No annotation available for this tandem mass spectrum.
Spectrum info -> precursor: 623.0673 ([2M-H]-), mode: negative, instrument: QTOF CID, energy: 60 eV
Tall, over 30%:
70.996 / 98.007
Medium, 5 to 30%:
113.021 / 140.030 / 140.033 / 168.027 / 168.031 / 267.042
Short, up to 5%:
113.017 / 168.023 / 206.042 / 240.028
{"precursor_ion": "C26H19F4N4O6S2-", "fragments": "98.007 C4H4NS-", "formula": "C13H10F2N2O3S", "groups": "carboxylic acid; amide; benzene ring; thiazole; aryl fluoride", "smiles": "Cc1ncsc1C(=O)NC(C(=O)O)c1ccc(F)c(F)c1"}
